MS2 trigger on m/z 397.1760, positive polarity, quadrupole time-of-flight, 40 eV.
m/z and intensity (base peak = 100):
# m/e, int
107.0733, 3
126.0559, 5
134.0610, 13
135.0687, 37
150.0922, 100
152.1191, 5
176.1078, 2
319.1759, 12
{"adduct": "[M+H]+", "neutral_mass": "396.1685", "precursor_ion": "C22H25N2O5+", "formula": "C22H24N2O5", "rdbe": "12", "smiles": "COc1ccc(C)cc1N1CC(C(=O)N2CCOc3cc(O)ccc3C2)CC1=O"}
